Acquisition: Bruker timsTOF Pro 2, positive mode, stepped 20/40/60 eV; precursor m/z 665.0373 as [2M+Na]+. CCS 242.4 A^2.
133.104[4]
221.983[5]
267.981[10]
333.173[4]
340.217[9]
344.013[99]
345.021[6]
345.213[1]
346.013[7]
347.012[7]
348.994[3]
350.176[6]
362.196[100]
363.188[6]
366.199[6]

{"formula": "C12H13ClFNO4S", "smiles": "O=C(O)CN(CC1CC1)S(=O)(=O)c1cccc(Cl)c1F"}
